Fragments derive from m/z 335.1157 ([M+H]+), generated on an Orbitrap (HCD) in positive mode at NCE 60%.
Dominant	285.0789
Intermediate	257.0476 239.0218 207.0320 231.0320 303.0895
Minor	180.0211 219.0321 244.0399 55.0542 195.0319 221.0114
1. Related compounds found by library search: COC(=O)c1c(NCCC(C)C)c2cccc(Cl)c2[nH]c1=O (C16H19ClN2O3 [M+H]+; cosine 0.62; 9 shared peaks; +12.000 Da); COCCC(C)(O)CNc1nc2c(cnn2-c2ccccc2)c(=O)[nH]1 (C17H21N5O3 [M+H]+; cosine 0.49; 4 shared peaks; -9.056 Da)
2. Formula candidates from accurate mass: C17H19ClN2O3 (0.0 ppm), C15H21ClF2N2S (+0.7 ppm), C15H15FN4O4 (+2.1 ppm), C12H19ClF4N2O2 (+3.9 ppm), C13H20F2N4S2 (-4.0 ppm); 37 CHNOPSFCl formulas within 5 ppm
3. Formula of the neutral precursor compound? C17H19ClN2O3
4. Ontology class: Organoheterocyclic compounds > Quinolines and derivatives > Quinolones and derivatives
5. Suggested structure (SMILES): COC(=O)c1c(NC2CCCCC2)c2cccc(Cl)c2[nH]c1=O
6. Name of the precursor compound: METHYL 8-CHLORO-4-(CYCLOHEXYLAMINO)-2-OXO-1,2-DIHYDROQUINOLINE-3-CARBOXYLATE
